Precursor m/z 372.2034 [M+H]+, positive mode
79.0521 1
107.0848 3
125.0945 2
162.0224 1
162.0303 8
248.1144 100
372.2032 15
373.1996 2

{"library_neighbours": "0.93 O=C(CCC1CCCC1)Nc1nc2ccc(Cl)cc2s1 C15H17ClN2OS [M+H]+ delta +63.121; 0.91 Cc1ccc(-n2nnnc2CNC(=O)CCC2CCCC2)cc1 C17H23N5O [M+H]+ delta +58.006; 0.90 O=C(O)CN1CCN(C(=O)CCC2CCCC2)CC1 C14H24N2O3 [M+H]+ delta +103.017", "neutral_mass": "371.1957", "formula": "C19H25N5O3", "fragments": "248.1144 C11H14N5O2+, 162.0303 C7H4N3O2+, 107.0848 C8H11+", "smiles": "O=C(CCC1CCCC1)N1CCN(C(=O)c2ccc3n[nH]c(=O)n3c2)CC1", "instrument": "Bruker timsTOF Pro 2", "collision_energy": "20 eV", "ccs": "189.6"}
